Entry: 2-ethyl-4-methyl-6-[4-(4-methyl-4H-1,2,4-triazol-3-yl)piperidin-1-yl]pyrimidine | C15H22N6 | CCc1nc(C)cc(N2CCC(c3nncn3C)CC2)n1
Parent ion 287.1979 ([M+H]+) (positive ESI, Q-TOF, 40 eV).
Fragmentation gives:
strong (>30%): 150.1034 [C8H12N3+] 287.1985 [C15H23N6+]
medium (5-30%): 124.0880 [C6H10N3+] 164.1196 [C9H14N3+] 202.1348 [C12H16N3+] 204.1506 [C12H18N3+] 231.1610 244.1573 [C13H18N5+]
weak (<5%): 108.0816 121.0770 [C7H9N2+] 134.0722 [C7H8N3+] 135.0803 [C7H9N3+] 136.0890 [C7H10N3+] 138.1037 [C7H12N3+] 148.0886 [C8H10N3+] 176.1197 [C10H14N3+] 191.1300 215.1300
Collision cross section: 166.5
